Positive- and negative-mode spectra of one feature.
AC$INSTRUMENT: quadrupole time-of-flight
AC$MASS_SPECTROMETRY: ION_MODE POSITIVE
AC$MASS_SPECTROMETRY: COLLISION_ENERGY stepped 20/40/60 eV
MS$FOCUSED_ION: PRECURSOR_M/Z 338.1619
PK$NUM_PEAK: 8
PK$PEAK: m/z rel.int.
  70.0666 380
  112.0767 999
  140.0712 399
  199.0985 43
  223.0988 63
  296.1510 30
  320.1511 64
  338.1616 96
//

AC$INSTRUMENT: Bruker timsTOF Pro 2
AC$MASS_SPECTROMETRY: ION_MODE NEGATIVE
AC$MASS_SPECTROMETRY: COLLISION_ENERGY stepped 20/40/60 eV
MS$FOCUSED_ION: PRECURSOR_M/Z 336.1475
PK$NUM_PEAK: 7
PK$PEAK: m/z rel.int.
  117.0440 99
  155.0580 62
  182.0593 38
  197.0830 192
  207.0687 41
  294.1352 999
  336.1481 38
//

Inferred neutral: 337.1546 from 338.1619 as [M+H]+; 337.1548 from 336.1475 as [M-H]-
Q: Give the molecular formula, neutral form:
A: C18H19N5O2
Q: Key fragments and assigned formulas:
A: from the [M-H]- precursor, 294.1352 C16H16N5O-; 207.0687 C12H7N4-; 197.0830 C11H9N4-
Q: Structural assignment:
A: c1c(C#N)cccc1-n1nc(NC(=O)C2CCCN2C(C)=O)cc1C
